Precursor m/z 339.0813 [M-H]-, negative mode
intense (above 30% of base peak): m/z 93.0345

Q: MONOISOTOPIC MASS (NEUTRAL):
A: 340.0882
Q: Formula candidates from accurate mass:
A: C11H21F4O3PS (+0.2 ppm), C9H18FN6O3PS (+0.9 ppm), C18H16N2O3S (+1.2 ppm), C10H12N8O6 (+1.8 ppm), C16H15F3N2OS (+8.4 ppm); 95 CHNOPSFCl formulas within 10 ppm
Q: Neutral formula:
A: C18H16N2O3S
Q: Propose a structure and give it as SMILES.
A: O=C(Nc1nccs1)c1ccccc1OCCOc1ccccc1
Q: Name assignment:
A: 2-(2-phenoxyethoxy)-N-(1,3-thiazol-2-yl)benzamide
Q: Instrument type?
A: Bruker timsTOF Pro 2
Q: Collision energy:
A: 60 eV
Q: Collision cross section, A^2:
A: 178.7
